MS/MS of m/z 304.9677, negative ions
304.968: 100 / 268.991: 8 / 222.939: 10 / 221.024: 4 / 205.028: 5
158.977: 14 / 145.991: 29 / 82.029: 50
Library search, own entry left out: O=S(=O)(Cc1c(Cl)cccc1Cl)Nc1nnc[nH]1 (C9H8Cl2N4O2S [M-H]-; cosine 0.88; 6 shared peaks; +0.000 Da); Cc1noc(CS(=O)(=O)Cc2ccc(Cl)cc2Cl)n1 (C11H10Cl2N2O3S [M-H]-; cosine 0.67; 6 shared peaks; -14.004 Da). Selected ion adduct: [M-H]-. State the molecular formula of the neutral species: C9H8Cl2N4O2S. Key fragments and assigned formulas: 268.991 C9H6ClN4O2S-, 222.939 C7H5Cl2O2S-, 158.977 C7H5Cl2-. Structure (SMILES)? O=S(=O)(Cc1ccc(Cl)cc1Cl)Nc1nnc[nH]1. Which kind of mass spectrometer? Bruker timsTOF Pro 2. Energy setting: stepped 20/40/60 eV. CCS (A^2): 157.3.
